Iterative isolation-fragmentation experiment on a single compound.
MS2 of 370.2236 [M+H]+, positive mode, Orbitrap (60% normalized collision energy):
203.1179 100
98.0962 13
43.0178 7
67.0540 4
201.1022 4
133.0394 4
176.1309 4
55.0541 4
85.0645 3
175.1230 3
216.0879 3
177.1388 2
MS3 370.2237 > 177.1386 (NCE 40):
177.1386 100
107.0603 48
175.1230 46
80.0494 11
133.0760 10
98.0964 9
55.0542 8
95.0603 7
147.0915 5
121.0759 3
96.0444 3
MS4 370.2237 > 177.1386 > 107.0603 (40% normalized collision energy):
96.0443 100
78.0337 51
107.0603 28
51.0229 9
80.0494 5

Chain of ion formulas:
C20H28N5O2+ -(C9H11N3O2)-> C11H17N2+ -(C5H10)-> C6H7N2+
FORMULA: C20H27N5O2
SMILES: C1CCC(Cn2cc(NC(=O)c3ccc(N4CCC(C)CC4)nc3)cn2)O1
